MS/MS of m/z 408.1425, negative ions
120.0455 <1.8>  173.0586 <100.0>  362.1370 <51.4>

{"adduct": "[M+HCOO]-", "formula": "C20H20F3NO2", "smiles": "CC1COc2ccccc2C1NC(=O)Cc1cccc(CC(F)(F)F)c1", "instrument": "Bruker timsTOF Pro 2", "collision_energy": "20/40/60 eV combined", "ccs": "191.6"}
